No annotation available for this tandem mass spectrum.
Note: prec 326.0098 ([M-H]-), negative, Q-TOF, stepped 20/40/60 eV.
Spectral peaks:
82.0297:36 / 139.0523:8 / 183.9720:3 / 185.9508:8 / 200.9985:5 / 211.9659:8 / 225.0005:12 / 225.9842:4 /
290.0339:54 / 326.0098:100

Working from [M-H]-: M = 326.0098 + 1.0073 = 327.0171 Da.
Considering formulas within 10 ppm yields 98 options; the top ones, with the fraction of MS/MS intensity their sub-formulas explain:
C7H12Cl2N7O2P +1.1 ppm, 100%
C12H11ClN3O4P -1.5 ppm, 100%
C13H11Cl2N3O3 -2.0 ppm, 100%
Tie-break: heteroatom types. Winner C13H11Cl2N3O3 (-2.0 ppm, RDBE 9); runner-up C7H12Cl2N7O2P needs more element kinds.
Explained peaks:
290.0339 C13H9ClN3O3-, loss of hydrogen chloride (ClH)
185.9508 C7H2Cl2NO-, loss of C6H8N2O2
139.0523 C6H7N2O2-, loss of C7H3Cl2NO
Here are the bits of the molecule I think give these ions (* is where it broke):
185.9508 *C(=O)Nc1cccc(Cl)c1Cl
139.0523 *c1cn(C)c(=O)n(C)c1=O
Confirmed: Cn1cc(C(=O)Nc2cccc(Cl)c2Cl)c(=O)n(C)c1=O (C13H11Cl2N3O3).
